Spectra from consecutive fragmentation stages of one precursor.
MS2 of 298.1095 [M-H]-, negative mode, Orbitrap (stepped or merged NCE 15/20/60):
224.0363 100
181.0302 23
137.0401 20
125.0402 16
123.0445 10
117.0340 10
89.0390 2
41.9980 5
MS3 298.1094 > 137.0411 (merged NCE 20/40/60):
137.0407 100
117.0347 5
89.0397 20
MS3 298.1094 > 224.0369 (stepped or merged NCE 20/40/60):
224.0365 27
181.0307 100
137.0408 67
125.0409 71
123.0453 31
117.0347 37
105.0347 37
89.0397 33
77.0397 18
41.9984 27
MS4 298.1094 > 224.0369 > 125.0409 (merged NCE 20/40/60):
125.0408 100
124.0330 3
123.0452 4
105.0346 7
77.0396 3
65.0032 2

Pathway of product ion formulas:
C14H17FNO5- -(C6H11NO4)-> C8H6FO-
C14H17FNO5- -(C4H10O)-> C10H7FNO4- -(C3HNO3)-> C7H6FO-
Q: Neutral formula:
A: C14H18FNO5
Q: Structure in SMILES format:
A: CC(C)(C)OC(=O)NC(Cc1ccc(O)c(F)c1)C(=O)O
Q: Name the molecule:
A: N-Boc-3-Fluoro-L-tyrosine
